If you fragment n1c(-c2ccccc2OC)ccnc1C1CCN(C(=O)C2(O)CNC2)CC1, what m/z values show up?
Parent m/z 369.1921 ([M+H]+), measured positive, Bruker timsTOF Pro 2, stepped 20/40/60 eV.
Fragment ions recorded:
major (over 30%)	253.1347 [C16H17N2O+]; 270.1610 [C16H20N3O+]; 298.1556 [C17H20N3O2+]; 369.1926 [C20H25N4O3+]
moderate (5 to 30%)	199.0872 [C12H11N2O+]; 211.0870 [C13H11N2O+]; 223.0869 [C14H11N2O+]; 225.1030 [C14H13N2O+]; 237.1026 [C15H13N2O+]; 238.1104 [C15H14N2O+]; 239.1169 [C15H15N2O+]; 268.1455 [C16H18N3O+]; 340.1660 [C19H22N3O3+]
minor (up to 5%)	187.0878 [C11H11N2O+]; 210.1152 [C14H14N2+]; 212.0942 [C13H12N2O+]; 221.1081 [C15H13N2+]; 227.1183 [C14H15N2O+]; 241.1346 [C15H17N2O+]; 351.1826 [C20H23N4O2+]
